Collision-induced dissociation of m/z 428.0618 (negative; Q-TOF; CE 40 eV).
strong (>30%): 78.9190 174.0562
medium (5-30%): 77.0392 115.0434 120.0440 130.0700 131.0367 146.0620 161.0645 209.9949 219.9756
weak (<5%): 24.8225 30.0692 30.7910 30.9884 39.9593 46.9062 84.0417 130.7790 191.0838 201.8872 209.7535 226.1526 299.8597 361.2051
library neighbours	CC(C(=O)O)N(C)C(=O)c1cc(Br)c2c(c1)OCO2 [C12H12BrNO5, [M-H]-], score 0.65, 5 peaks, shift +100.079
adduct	[M-H]-
formula	C20H20BrN3O3
precursor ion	C20H19BrN3O3-
fragments	209.9949 C9H9BrN-; 174.0562 C10H8NO2-; 146.0620 C9H8NO-; 131.0367 C8H5NO-; 78.9190 Br-
diagnostic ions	78.9190 = bromide
smiles	c1cc(Br)ccc1C1C(=O)NCCN1C(=O)C(C)NC(=O)c1ccccc1
